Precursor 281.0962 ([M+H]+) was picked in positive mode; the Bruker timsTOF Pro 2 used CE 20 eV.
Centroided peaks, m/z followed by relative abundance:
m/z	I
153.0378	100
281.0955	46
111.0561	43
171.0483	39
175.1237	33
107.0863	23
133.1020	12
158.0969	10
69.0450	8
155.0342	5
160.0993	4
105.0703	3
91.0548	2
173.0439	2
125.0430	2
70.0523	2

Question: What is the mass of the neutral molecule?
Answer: 280.0882
Question: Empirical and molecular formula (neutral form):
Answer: C13H16N2O3S
Question: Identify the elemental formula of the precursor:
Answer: C13H17N2O3S+
Question: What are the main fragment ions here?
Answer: 171.0483 C8H11O2S+, 153.0378 C8H9OS+, 111.0561 C5H7N2O+
Question: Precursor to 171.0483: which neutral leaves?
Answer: C5H6N2O
Question: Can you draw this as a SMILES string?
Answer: Cc1nc(C(C)S(=O)(=O)c2ccc(C)c(C)c2)no1
